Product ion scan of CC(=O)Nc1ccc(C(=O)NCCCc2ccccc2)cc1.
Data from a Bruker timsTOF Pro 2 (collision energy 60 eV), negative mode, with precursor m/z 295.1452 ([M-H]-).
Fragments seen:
91.0434 43 [C6H5N-] | 92.0512 1000 [C6H6N-] | 117.0466 115 [C7H5N2-] | 118.0301 252 [C7H4NO-] | 132.0483 22 | 133.0536 415 [C8H7NO-] | 147.0548 44 [C8H7N2O-] | 189.0675 23 [C10H9N2O2-]
